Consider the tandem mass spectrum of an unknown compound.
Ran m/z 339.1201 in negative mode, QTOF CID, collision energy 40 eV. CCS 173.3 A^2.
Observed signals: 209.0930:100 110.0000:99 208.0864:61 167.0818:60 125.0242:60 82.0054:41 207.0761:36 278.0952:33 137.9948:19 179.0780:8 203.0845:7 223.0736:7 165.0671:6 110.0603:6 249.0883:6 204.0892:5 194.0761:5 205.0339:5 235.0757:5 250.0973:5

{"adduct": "[M+HCOO]-", "formula": "C14H18N2O5", "rdbe": "7", "smiles": "CNC(=O)C1CCCCN1C(=O)c1cc(=O)c(OC)co1"}
